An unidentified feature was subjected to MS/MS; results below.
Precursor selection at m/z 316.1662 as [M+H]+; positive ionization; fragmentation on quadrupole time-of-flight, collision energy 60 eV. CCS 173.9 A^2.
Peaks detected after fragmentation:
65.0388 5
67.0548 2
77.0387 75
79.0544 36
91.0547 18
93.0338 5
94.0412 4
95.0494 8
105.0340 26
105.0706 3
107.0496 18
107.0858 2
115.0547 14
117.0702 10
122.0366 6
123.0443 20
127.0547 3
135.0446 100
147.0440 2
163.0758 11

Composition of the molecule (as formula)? C17H21N3O3. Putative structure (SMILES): c1ccc2c(c1CNC1CC(O)C1n1cccn1)OCCCO2.
